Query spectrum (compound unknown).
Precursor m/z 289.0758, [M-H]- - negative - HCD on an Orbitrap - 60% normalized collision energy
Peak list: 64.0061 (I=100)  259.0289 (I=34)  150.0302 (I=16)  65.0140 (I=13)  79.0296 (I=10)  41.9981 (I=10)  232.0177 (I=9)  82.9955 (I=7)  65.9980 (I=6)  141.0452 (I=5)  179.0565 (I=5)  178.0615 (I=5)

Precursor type [M-H]-; M(neutral) = 289.0758 + 1.0073 = 290.0831 Da.
Only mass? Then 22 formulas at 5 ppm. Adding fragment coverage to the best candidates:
C11H16FN2O4P -0.3 ppm, 83%
C12H16ClFN2O3 -0.9 ppm, 83%
C10H12F2N4O4 +1.4 ppm, 79%
C13H14N4O2S -2.3 ppm, 100%
C13H11F5N2 -4.0 ppm, 78%
C13H14N4O2S explains m/z 150.0302 as C6H4N3O2-, a fragment for which C11H16FN2O4P has no subformula.
With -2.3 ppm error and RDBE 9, C13H14N4O2S fits the fragments better than the alternatives.
The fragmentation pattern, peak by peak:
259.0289 C11H7N4O2S-, loss of C2H6
179.0565 C7H7N4O2-, loss of C6H6S
178.0615 C8H8N3O2-, loss of C5H5NS
150.0302 C6H4N3O2-, loss of C7H9NS
82.9955 C4H3S-, loss of C9H10N4O2
41.9981 CNO-, loss of C12H13N3OS; cyanate
Substructure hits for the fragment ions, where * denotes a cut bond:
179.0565 *Nc1c(C#N)c(=O)n(C)c(=O)n1C
178.0615 *c1c(NC(*)C)n(C)c(=O)n(C)c1=O
82.9955 *c1ccsc1
On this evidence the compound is 1,3-dimethyl-2,4-dioxo-6-{[1-(thiophen-3-yl)ethyl]amino}-1,2,3,4-tetrahydropyrimidine-5-carbonitrile (C13H14N4O2S), SMILES O=c1n(C)c(NC(C)c2ccsc2)c(C#N)c(=O)n1C.
Stereochemistry: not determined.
